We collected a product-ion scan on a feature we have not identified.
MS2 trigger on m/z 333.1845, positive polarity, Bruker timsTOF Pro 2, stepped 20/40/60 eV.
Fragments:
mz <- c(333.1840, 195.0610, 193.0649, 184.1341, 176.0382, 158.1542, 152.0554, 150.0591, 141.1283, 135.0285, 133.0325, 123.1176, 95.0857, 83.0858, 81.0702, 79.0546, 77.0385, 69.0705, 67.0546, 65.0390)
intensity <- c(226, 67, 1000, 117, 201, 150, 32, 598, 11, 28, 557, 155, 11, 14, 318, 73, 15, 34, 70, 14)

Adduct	[M+H]+
Neutral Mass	332.1770
Precursor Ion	C15H29N2O4S+
Formula	C15H28N2O4S
Groups	sulfone, alcohol, urea
Smiles	CC(CO)(NC(=O)NCC1CCS(=O)(=O)C1)C1CCCCC1
Name	1-(2-cyclohexyl-1-hydroxypropan-2-yl)-3-[(1,1-dioxo-1lambda6-thiolan-3-yl)methyl]urea
